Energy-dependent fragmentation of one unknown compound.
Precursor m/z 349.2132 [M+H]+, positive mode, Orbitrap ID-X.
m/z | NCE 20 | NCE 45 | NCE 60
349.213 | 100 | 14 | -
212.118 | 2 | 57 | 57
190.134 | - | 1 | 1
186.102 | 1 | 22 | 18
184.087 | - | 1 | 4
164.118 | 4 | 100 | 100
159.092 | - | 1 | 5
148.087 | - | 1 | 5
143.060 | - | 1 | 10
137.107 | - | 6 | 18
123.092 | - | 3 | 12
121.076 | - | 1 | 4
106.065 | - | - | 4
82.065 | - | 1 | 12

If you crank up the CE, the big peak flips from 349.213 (C20H25N6+) to 164.118 (C9H14N3+).
Fragments: 212.118 C13H14N3+, 186.102 C11H12N3+, 164.118 C9H14N3+, 143.060 C9H7N2+, 123.092 C7H11N2+
Formula: C20H24N6
Smiles: Cc1nc(C)c(C)c(N2CCN(c3nc4ccccc4nc3C)CC2)n1
Name: 2-methyl-3-[4-(2,5,6-trimethylpyrimidin-4-yl)piperazin-1-yl]quinoxaline
